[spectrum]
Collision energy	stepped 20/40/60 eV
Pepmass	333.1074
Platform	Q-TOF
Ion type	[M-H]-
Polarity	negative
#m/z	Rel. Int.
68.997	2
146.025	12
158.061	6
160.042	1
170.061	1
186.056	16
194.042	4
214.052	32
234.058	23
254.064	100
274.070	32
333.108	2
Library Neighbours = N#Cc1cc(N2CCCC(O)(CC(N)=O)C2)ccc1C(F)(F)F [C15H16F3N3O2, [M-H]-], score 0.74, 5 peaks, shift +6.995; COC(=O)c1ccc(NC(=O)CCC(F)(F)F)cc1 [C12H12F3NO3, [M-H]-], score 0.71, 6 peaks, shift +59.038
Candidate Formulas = C14H17F3N2O4 (+1.9 ppm), C12H14N8O4 (+2.6 ppm), C12H22F3O5P (-3.0 ppm), C9H15F5N6O2 (-8.9 ppm); 74 CHNOPSFCl formulas within 10 ppm
Formula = C14H17F3N2O4
Fragments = 274.070 C12H11F3NO3-; 234.058 C12H9FNO3-; 186.056 C11H8NO2-
Smiles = Cc1cc(C(=O)N2CCCC(O)(CC(N)=O)C2)c(C(F)(F)F)o1
